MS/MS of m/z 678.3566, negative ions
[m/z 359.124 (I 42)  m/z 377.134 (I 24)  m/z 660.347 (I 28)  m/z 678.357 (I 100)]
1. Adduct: [M-H]-
2. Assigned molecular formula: C30H49N9O9
3. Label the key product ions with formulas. 660.347 C30H46N9O8-; 359.124 C18H19N2O6-
4. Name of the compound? Thymopentin
5. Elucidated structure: CC(C)C(NC(=O)C(CC(=O)O)NC(=O)C(CCCCN)NC(=O)C(N)CCCN=C(N)N)C(=O)NC(Cc1ccc(O)cc1)C(=O)O
6. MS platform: Orbitrap ID-X
7. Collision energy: NCE 20%
